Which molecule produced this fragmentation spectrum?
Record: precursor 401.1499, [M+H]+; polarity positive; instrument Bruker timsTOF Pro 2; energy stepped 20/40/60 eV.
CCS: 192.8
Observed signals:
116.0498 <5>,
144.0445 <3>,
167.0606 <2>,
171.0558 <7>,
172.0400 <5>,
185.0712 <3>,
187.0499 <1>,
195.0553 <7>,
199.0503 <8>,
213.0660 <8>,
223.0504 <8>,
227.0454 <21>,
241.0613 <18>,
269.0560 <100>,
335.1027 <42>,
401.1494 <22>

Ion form [M+H]+; neutral M computed as 401.1499 - 1.0073 = 400.1426.
Candidates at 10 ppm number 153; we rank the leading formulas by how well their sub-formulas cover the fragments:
C24H20N2O4 +0.8 ppm, 100%
C17H20N8O2S -0.9 ppm, 100%
C12H20F4N8OS +2.3 ppm, 96%
Tie-break: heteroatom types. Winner C24H20N2O4 (+0.8 ppm, RDBE 16); runner-up C17H20N8O2S needs more element kinds.
The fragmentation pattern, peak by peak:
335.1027 C19H15N2O4+, loss of C5H6
269.0560 C14H9N2O4+, loss of C10H12
241.0613 C13H9N2O3+, loss of C11H12O
227.0454 C12H7N2O3+, loss of C12H14O
223.0504 C13H7N2O2+, loss of C11H14O2
199.0503 C11H7N2O2+, loss of C13H14O2
171.0558 C10H7N2O+, loss of C14H14O3
Our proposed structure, N1(c2cccc(N3C(=O)C4C5C=CC(C5)C4C3=O)c2)C(=O)C2C3C=CC(C3)C2C1=O, matches the formula C24H20N2O4.
This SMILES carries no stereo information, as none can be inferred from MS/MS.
